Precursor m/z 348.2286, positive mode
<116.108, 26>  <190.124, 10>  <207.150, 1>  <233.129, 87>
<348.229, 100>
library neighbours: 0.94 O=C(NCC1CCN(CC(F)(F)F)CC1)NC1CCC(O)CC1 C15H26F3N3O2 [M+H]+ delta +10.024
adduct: [M+H]+
formula: C19H29N3O3
smiles: COc1cccc(N2CCCC(NC(=O)N3CCC(C)C3CO)C2)c1
instrument: Bruker timsTOF Pro 2
collision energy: 20 eV
ccs: 187.3
